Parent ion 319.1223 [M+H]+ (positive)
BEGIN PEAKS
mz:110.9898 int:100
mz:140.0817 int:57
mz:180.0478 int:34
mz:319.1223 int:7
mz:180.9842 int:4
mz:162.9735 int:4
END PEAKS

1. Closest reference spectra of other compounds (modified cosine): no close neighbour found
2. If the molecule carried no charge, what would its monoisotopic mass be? 318.1150
3. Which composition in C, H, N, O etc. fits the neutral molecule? C15H18N4O2S
4. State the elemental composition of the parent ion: C15H19N4O2S+
5. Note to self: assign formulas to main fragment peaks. 180.0478 C9H10NOS+, 140.0817 C6H10N3O+, 110.9898 C5H3OS+
6. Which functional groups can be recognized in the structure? amide, pyrrolidine, thiophene
7. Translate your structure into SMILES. CN(C)c1cncc(OC2CCN(C(=O)c3cccs3)C2)n1
8. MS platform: Orbitrap ID-X
9. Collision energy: NCE 30
